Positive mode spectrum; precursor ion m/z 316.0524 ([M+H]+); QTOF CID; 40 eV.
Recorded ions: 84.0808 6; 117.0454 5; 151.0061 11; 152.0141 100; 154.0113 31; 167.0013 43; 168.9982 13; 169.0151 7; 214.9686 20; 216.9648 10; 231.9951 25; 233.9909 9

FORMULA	C12H14ClN3O3S
NAME	5-chloro-N-[(1r,3s)-3-hydroxy-3-methylcyclobutyl]-1H-pyrrolo[2,3-b]pyridine-3-sulfonamide
SMILES	CC1(O)CC(NS(=O)(=O)c2c[nH]c3ncc(Cl)cc23)C1
